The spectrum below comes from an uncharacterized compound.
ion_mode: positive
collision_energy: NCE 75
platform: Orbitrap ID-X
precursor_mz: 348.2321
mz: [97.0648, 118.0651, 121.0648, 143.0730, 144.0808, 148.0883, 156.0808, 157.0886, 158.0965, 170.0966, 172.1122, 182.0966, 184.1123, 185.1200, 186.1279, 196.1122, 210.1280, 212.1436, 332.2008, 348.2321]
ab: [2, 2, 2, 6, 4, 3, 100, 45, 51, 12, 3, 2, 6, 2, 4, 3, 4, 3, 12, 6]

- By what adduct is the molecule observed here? [M+H]+
- Interpret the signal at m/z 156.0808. C11H10N+
- The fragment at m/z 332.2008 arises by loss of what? CH4
- State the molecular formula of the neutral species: C24H29NO
- How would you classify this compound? Androstane steroids
- What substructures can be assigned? ketone, pyridine, steroid-type tetracycle
- SMILES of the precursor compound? CC12CCC(=O)C=C1CCC1C2CCC2(C)C(c3cccnc3)=CCC12
